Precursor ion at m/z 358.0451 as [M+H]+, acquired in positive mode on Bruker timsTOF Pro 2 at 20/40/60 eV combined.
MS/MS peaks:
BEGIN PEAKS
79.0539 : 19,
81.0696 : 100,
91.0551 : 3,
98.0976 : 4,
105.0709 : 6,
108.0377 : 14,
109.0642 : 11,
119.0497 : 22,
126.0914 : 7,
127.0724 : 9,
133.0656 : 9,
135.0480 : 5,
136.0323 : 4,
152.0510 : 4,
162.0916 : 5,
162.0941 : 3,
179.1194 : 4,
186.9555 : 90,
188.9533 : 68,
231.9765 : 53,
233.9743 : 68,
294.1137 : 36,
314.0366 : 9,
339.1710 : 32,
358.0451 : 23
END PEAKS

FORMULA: C15H17BrFNO3
GROUPS: carboxylic acid, amide, benzene ring, aryl fluoride, aryl bromide
SMILES: O=C(Cc1ccc(F)c(Br)c1)NC1CCC(C(=O)O)CC1
